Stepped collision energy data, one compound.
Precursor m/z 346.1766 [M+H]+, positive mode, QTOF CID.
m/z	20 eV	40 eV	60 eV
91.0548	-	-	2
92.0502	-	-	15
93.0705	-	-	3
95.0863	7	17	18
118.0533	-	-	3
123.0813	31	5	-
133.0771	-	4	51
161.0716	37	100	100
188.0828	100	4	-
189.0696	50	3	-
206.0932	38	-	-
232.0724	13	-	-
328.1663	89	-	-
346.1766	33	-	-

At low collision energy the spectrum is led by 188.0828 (C10H10N3O+); at high energy, 161.0716 (C9H9N2O+) takes over.
- Fragment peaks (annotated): 328.1663 C18H22N3O3+, 206.0932 C10H12N3O2+, 188.0828 C10H10N3O+, 161.0716 C9H9N2O+, 133.0771 C8H9N2+, 123.0813 C8H11O+, 95.0863 C7H11+, 92.0502 C6H6N+
- Identify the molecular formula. C18H23N3O4
- Annotated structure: O=c1n(C)c2ccccc2n1CC(=O)NC1(C)CCCCC1C(=O)O
